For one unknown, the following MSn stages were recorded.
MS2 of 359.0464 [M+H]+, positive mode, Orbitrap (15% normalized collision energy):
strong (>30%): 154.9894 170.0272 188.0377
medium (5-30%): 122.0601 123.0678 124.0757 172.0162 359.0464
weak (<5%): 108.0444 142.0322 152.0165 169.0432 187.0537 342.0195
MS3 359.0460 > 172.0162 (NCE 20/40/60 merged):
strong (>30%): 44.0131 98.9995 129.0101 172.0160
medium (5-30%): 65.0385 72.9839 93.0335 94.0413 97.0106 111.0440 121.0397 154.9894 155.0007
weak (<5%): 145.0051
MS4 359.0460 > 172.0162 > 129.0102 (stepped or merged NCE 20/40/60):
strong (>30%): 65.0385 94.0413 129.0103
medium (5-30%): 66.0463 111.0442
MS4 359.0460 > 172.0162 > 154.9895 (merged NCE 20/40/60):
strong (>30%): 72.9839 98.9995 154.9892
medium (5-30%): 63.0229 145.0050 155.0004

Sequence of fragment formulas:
C14H16ClN2O5S+ -(C7H9NO3S)-> C7H7ClNO2+ -(CHNO)-> C6H6ClO+
C14H16ClN2O5S+ -(C7H9NO3S)-> C7H7ClNO2+ -(H3N)-> C7H4ClO2+
What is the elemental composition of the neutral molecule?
C14H15ClN2O5S
Putative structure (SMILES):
NC(=O)C1CCS(=O)(=O)C12CN(C(=O)c1ccc(Cl)c(O)c1)C2
Proposed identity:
2-(4-chloro-3-hydroxybenzoyl)-5,5-dioxo-5lambda6-thia-2-azaspiro[3.4]octane-8-carboxamide
